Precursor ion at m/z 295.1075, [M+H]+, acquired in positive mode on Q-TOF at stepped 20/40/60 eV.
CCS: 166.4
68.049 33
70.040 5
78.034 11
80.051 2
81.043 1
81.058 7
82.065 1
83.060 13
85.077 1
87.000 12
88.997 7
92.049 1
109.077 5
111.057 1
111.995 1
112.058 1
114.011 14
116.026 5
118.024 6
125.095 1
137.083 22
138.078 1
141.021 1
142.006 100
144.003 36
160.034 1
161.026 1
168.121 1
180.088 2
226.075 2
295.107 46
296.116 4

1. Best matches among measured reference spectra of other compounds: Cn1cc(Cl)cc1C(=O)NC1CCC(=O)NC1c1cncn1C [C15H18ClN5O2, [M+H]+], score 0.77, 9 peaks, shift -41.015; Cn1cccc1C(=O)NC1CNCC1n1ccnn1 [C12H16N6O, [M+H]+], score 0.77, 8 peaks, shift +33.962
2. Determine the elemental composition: C12H15ClN6O
3. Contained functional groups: amide, secondary amine, pyrrolidine, aryl chloride
4. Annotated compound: 4-chloro-1-methyl-N-[(3R,4S)-4-(1H-1,2,3-triazol-1-yl)pyrrolidin-3-yl]-1H-pyrrole-2-carboxamide
5. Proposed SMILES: Cn1cc(Cl)cc1C(=O)NC1CNCC1n1ccnn1
